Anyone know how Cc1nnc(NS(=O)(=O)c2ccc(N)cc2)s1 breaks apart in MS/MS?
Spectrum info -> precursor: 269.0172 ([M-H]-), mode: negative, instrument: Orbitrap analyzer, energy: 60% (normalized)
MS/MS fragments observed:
strong (>30%): 196.0177 103.9680
medium (5-30%): 132.0560 40.0062 131.0482 155.0039 107.0371 156.0117 [C6H6NO2S-] 63.9619 [O2S-]
weak (<5%): 113.0048 [C3H3N3S-] 87.9731 41.0141
